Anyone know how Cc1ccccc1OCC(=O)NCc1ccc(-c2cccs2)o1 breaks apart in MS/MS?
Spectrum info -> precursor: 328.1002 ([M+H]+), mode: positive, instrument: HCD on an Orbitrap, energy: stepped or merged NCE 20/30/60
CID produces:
| m/z | rel. int. |
|---|---|
| 91.0538 | 18 |
| 110.9895 | 10 |
| 134.0182 | 3 |
| 135.0259 | 13 |
| 163.0210 | 100 |
